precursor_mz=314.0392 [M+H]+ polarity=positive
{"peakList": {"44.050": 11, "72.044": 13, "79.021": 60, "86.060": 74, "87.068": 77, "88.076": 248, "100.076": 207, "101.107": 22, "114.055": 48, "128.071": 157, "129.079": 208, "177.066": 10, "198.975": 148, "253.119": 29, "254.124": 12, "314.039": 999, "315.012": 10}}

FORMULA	C13H16BrNO3
FRAGMENTS	198.975 C8H8BrO+, 129.079 C6H11NO2+, 128.071 C6H10NO2+, 114.055 C5H8NO2+, 100.076 C5H10NO+, 88.076 C4H10NO+, 87.068 C4H9NO+, 86.060 C4H8NO+
RDBE	6
SMILES	C(=O)(COc1ccc(C)cc1Br)N1CCOCC1
NAME	4-[(2-bromo-4-methylphenoxy)acetyl]morpholine
INSTRUMENT	Orbitrap ID-X
COLLISION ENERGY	20% (normalized)
